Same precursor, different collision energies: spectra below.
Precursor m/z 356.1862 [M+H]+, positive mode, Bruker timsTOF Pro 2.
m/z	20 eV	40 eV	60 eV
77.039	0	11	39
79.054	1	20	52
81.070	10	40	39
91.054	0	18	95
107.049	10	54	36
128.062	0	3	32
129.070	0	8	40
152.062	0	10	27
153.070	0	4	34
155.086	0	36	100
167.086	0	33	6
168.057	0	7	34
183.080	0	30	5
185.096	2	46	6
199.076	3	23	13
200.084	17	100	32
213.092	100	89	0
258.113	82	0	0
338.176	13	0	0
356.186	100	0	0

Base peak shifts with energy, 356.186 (C21H26NO4+) first, then 155.086 (C12H11+) at the top of the ramp.
1. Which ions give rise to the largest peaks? 338.176 C21H24NO3+; 258.113 C15H16NO3+; 213.092 C14H13O2+; 200.084 C13H12O2+; 199.076 C13H11O2+; 185.096 C13H13O+; 183.080 C13H11O+; 168.057 C12H8O+
2. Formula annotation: C21H25NO4
3. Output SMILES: Cc1ccc(Oc2ccc(OCC(=O)NC3CCC(O)CC3)cc2)cc1
